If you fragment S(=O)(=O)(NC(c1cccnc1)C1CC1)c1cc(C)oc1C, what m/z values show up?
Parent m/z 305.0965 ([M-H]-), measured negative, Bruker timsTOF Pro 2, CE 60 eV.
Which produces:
| m/z | rel. int. |
|---|---|
| 63.963 | 10 |
| 64.971 | 3 |
| 77.040 | 3 |
| 78.035 | 100 |
| 78.973 | 5 |
| 79.019 | 9 |
| 93.035 | 7 |
| 95.050 | 56 |
Collision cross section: 169.0
